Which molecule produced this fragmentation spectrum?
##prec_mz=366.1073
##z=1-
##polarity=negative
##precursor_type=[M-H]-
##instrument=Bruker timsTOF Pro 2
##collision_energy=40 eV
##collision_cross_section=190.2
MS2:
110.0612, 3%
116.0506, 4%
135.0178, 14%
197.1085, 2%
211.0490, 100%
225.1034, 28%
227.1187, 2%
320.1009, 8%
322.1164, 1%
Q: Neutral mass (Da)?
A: 367.1144
Q: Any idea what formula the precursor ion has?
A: C17H15F3N3O3-
Q: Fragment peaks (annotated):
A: 320.1009 C16H13F3N3O-; 225.1034 C14H13N2O-; 211.0490 C10H6F3N2-; 135.0178 C4H2F3N2-; 116.0506 C8H6N-
Q: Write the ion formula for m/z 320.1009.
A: C16H13F3N3O-
Q: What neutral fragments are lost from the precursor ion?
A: CH2O2 (formic acid (or H2O + CO)) to 320.1009
Q: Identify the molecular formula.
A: C17H16F3N3O3
Q: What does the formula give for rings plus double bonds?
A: 10
Q: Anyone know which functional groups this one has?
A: carboxylic acid, amide, benzene ring, piperidine, pyrazole, trifluoromethyl
Q: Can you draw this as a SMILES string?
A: O=C(O)C1CCCCN1C(=O)c1ccc(-n2ccc(C(F)(F)F)n2)cc1
